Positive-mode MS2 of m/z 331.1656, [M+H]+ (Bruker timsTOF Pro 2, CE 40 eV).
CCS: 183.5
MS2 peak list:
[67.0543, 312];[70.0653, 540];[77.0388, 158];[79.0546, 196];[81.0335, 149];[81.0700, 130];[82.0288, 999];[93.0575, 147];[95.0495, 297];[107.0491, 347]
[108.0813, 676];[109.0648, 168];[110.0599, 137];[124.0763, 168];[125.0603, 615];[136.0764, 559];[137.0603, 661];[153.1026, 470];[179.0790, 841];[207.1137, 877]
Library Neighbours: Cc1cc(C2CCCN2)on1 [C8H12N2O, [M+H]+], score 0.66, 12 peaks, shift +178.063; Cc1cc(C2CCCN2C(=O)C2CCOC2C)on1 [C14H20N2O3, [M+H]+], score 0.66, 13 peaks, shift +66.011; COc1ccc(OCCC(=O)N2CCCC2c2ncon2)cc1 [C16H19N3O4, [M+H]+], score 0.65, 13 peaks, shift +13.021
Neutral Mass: 330.1580
Formula: C18H22N2O4
Rdbe: 9
Smiles: COc1cccc(OCCC(=O)N2CCCC2c2cc(C)no2)c1
